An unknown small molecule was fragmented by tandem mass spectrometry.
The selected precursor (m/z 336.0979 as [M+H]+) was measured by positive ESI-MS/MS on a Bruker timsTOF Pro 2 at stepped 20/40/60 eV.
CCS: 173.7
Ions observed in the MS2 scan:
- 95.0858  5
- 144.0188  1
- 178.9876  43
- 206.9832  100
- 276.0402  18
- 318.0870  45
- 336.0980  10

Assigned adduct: [M+H]+. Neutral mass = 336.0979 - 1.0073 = 335.0906 Da.
Accurate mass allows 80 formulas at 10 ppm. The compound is C15H17ClF3NO2 (+1.9 ppm, 6 rings plus double bonds).
Diagnostic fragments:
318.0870 C15H16ClF3NO+, loss of water (H2O)
276.0402 C12H10ClF3NO+, loss of C3H8O
206.9832 C8H3ClF3O+, loss of C7H15NO
178.9876 C7H3ClF3+, loss of C8H15NO2
95.0858 C7H11+, loss of C8H7ClF3NO2
All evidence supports C15H17ClF3NO2 with the connectivity CC(O)CC1CCCN1C(=O)c1ccc(Cl)c(C(F)(F)F)c1.
